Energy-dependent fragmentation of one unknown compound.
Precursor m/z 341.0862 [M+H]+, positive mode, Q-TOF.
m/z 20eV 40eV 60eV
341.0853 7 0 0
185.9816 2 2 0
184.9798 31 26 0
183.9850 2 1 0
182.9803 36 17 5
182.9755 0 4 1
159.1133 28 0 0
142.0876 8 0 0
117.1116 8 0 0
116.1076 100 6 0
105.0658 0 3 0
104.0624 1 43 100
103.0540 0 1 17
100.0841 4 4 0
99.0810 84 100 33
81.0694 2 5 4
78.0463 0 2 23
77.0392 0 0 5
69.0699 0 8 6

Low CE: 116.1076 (C6H14NO+) most intense. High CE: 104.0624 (C8H8+) most intense.
Main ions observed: 182.9803 C8H8Br+; 159.1133 C7H15N2O2+; 116.1076 C6H14NO+; 104.0624 C8H8+; 103.0540 C8H7+; 99.0810 C6H11O+; 78.0463 C6H6+. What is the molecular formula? C15H21BrN2O2. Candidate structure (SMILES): CC(NC(=O)NCC1CCOCC1)c1ccc(Br)cc1.
